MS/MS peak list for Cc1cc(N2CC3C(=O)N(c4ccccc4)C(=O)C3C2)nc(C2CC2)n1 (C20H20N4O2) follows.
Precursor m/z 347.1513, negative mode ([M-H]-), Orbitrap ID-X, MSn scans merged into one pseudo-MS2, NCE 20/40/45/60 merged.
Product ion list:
(41.0031 0.025) C2HO-
(41.9984 0.057) CNO-
(116.0505 0.150) C8H6N-
(142.0662 0.023) C10H8N-
(148.0872 0.026)
(186.0557 1.000) C11H8NO2-
